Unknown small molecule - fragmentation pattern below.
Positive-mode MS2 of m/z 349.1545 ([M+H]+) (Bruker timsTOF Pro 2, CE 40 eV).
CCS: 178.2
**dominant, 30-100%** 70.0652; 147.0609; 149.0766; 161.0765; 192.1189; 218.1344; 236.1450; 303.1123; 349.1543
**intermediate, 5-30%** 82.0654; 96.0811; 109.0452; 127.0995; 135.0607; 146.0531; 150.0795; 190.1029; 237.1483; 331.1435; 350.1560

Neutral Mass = 348.1461
Precursor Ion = C16H21F4N2O2+
Fragments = 236.1450 C14H19FNO+; 192.1189 C12H15FN+; 161.0765 C11H10F+; 149.0766 C10H10F+; 147.0609 C10H8F+
Diagnostic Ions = 109.0452 = fluorobenzyl
Formula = C16H20F4N2O2
Rdbe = 6
Groups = amide, alcohol, tertiary amine, benzene ring, piperidine, trifluoromethyl, aryl fluoride
Smiles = O=C(NC1CN(CCCO)CCC1c1ccc(F)cc1)C(F)(F)F
